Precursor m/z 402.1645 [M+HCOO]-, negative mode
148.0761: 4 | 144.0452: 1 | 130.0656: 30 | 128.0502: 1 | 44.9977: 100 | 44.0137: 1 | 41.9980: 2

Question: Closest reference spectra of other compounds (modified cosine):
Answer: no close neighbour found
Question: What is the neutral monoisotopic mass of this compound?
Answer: 357.1664
Question: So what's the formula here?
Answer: C17H22F3N3O2
Question: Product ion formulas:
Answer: 148.0761 C9H10NO-, 130.0656 C9H8N-
Question: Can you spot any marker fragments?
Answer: 41.9980 = cyanate
Question: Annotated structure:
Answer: O=C(NCC1CCN(CC(F)(F)F)C1)NC1c2ccccc2CC1O
Question: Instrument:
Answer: Orbitrap ID-X
Question: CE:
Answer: NCE 60
